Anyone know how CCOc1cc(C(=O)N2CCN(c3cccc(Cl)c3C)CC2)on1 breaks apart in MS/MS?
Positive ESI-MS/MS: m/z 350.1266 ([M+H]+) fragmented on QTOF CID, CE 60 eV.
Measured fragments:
68.9981|0.05 84.0089|0.20 91.0544|0.15 98.0607|0.10 112.0035|0.52 117.0577|0.40 118.0656|0.76 125.0158|0.19 130.0656|0.13 131.0735|0.15
132.0813|1.00 133.0887|0.59 140.0313|0.12 144.0811|0.06 152.0267|0.24 153.0341|0.13 154.0420|0.06 164.0266|0.06 166.0426|0.06 168.0581|0.48
CCS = 188.9
